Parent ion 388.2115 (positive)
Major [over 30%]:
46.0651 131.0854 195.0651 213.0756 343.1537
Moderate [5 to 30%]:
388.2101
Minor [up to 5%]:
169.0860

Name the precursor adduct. [M+H]+. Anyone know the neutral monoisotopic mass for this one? 387.2046. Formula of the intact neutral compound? C22H29NO5. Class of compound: Benzoic acids and derivatives. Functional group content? ester; methoxy; tertiary amine; benzene ring. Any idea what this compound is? 2-(dimethylamino)-2-phenylbutyl 3,4,5-trimethoxybenzoate. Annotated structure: CCC(COC(=O)c1cc(OC)c(OC)c(OC)c1)(c1ccccc1)N(C)C. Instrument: Orbitrap ID-X. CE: 15% (normalized).
